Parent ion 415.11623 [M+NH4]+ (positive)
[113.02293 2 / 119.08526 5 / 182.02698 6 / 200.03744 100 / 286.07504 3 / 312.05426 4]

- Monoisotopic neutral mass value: 397.0831
- Formulas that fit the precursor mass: C17H19NO8S (-1.8 ppm), C13H22Cl2N5O3P (-3.3 ppm), C13H12F5N5O4 (+3.7 ppm); 93 CHNOPSFCl formulas within 5 ppm
- Formula: C17H19NO8S
- Precursor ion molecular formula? C17H23N2O8S+
- Class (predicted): Carboxylic acids and derivatives / Amino acids, peptides, and analogues
- Detected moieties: ester, lactam, alcohol, thioether
- SMILES: Cc1oc(=O)oc1COC(=O)C1=C(C2CCCO2)SC2C(C(C)O)C(=O)N12
- Identify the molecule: Faropenem daloxate
- MS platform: Orbitrap ID-X
- CE: NCE 15
